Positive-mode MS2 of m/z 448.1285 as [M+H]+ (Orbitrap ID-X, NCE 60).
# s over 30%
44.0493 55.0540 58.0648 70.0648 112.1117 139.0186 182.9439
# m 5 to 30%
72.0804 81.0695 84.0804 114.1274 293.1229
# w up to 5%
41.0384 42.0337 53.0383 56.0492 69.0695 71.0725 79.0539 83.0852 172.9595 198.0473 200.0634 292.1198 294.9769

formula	C23H27BrFNO2
fragments	182.9439 C7H4BrO+, 112.1117 C7H14N+, 55.0540 C4H7+
smiles	C=CCN(C)CCCCCCOc1ccc(C(=O)c2ccc(Br)cc2)c(F)c1
name	Ro 48-8071
